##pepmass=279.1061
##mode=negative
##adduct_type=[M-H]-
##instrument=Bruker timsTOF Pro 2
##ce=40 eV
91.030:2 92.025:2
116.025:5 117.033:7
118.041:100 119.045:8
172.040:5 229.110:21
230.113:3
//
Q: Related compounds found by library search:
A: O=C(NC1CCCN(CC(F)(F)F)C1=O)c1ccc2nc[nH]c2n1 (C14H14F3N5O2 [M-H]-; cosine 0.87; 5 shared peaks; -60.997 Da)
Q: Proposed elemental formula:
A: C13H14F2N4O
Q: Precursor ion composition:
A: C13H13F2N4O-
Q: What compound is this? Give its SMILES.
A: CC1(C)C(CNC(=O)c2ncnc3[nH]ccc23)C1(F)F
